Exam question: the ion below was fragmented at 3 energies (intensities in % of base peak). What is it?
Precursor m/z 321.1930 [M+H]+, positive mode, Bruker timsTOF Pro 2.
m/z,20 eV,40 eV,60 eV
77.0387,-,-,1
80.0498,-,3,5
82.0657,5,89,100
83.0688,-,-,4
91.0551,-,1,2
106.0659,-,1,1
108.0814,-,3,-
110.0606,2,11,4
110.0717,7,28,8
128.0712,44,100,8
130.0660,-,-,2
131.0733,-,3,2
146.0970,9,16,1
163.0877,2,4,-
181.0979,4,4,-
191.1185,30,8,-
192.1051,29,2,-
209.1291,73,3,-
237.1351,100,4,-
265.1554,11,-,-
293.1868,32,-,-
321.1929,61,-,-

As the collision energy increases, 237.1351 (C11H17N4O2+) gives way to 82.0657 (C5H8N+) as the dominant ion.
Which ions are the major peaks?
237.1351 C11H17N4O2+, 146.0970 C10H12N+, 128.0712 C6H10NO2+, 110.0717 C5H8N3+, 110.0606 C6H8NO+, 82.0657 C5H8N+
Give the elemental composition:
C16H24N4O3
Give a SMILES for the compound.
CC(C)CC(=O)NC1CC(C(=O)O)CC1n1cc(C2CC2)nn1
